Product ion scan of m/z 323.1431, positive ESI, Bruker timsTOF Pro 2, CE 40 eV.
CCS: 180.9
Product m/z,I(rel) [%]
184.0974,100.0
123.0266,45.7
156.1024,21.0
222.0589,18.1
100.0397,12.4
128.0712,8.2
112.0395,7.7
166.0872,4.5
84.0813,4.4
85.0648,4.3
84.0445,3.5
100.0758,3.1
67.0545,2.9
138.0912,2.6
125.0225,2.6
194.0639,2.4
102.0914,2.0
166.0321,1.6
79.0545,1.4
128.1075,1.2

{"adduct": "[M+H]+", "formula": "C16H22N2O3S", "precursor_ion": "C16H23N2O3S+", "fragments": "222.0589 C11H12NO2S+; 184.0974 C9H14NO3+; 156.1024 C8H14NO2+; 123.0266 C7H7S+; 100.0397 C4H6NO2+", "smiles": "C(O)C1CCN(C(=O)CCC(=O)N2CCc3sccc3C2)C1"}
